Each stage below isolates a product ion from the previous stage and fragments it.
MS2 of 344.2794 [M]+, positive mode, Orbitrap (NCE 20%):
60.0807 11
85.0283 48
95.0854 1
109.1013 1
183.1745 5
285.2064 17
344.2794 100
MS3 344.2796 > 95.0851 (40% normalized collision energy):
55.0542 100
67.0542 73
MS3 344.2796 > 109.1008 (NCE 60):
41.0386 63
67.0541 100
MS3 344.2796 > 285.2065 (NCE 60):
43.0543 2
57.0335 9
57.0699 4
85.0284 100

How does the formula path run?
C19H38NO4+ -(C12H27NO4)-> C7H11+
C19H38NO4+ -(C11H25NO4)-> C8H13+
C19H38NO4+ -(C3H9N)-> C16H29O4+
1. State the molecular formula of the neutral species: C19H38NO4+
2. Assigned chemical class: Fatty Acyls / Fatty acid esters
3. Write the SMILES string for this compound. C(CC(=O)O)(C[N+](C)(C)C)OC(=O)CCCCCCCCCCC
4. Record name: Lauroylcarnitine
5. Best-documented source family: Hominidae
